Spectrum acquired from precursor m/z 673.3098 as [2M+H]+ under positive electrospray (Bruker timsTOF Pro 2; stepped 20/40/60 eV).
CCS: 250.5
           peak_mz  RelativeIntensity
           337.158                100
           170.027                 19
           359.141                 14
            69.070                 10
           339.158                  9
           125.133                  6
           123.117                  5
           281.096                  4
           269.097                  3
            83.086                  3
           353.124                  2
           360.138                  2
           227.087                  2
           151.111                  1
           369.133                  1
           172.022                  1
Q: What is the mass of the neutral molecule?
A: 336.1508
Q: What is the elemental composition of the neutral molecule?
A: C17H24N2O3S
Q: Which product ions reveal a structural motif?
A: 69.070 = prenyl cation
Q: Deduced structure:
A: CC1(C)C(C=C(C)C)C1C(=O)NCc1cccc(S(N)(=O)=O)c1
